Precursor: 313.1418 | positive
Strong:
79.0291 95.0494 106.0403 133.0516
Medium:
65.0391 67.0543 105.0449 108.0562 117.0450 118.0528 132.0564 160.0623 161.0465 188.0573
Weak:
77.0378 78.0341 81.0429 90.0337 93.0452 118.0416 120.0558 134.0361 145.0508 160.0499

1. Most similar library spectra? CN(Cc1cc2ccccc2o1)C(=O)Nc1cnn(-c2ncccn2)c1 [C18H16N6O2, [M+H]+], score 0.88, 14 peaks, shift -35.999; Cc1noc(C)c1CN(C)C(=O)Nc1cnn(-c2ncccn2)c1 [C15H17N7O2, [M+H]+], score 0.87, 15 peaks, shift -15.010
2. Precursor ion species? [M+H]+
3. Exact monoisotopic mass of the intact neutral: 312.1335
4. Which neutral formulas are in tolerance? C12H25O7P (+2.4 ppm), C15H16N6O2 (+3.4 ppm), C14H23F3O2S (-8.2 ppm); 42 CHNOPSFCl formulas within 10 ppm
5. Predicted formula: C15H16N6O2
6. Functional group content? urea, furan, pyrazole, pyrimidine
7. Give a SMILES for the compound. CC(c1ccco1)N(C)C(=O)Nc1cnn(-c2ncccn2)c1
8. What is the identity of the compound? 1-[1-(furan-2-yl)ethyl]-1-methyl-3-[1-(pyrimidin-2-yl)-1H-pyrazol-4-yl]urea
9. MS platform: Bruker timsTOF Pro 2
10. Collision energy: 60 eV
11. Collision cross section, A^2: 174.8
